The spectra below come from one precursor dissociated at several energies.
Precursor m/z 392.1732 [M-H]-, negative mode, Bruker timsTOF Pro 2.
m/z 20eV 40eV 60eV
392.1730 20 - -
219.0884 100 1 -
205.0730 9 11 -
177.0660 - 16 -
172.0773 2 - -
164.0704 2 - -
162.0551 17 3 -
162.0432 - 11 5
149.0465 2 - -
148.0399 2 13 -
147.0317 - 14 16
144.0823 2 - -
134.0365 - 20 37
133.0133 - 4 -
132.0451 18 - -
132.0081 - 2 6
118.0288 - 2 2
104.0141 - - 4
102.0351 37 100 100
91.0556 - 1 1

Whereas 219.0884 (C10H11N4O2-) is the most intense fragment under gentle conditions, 102.0351 (C7H4N-) prevails under harsh ones.
Fragments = 219.0884 C10H11N4O2-, 147.0317 C6H3N4O-, 132.0451 C8H6NO-, 102.0351 C7H4N-
Formula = C21H23N5O3
Smiles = COc1ccc(-c2nnn(CC(=O)NC3CCCc4ccccc43)n2)cc1OC
